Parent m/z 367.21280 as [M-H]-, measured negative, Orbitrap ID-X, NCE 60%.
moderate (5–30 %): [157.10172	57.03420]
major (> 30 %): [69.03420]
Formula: C20H32O6
Class: Lipids and lipid-like molecules > Prenol lipids > Diterpenoids
Smiles: C=C1CCC2C(C)(CO)C(O)CCC2(C)C1CC=C(C(=O)O)C(O)CO
